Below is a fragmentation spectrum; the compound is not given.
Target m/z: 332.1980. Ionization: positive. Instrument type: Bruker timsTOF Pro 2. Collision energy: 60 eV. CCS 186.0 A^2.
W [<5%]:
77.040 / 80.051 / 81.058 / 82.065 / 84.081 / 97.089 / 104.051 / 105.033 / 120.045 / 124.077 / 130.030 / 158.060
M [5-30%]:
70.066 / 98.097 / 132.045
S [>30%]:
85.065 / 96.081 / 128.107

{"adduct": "[M+H]+", "formula": "C18H25N3O3", "smiles": "N(C(=O)CN1CCC(OC)CC1)c1ccccc1C(=O)NC1CC1"}
